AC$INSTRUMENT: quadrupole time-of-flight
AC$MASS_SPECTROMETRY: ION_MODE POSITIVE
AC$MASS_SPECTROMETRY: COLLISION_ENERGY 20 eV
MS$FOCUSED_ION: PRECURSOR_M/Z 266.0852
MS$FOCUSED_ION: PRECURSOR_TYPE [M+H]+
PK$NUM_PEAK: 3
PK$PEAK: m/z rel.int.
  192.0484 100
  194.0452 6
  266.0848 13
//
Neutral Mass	265.0773
Candidate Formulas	C10H16FNO4S (-1.8 ppm), C13H15NO3S (+2.5 ppm), C9H15NO8 (-7.0 ppm), C5H14ClF2N5O3 (+9.8 ppm); 21 CHNOPSFCl formulas within 10 ppm
Formula	C13H15NO3S
Smiles	CCOC(=O)C(C)(C)c1csc(-c2ccco2)n1
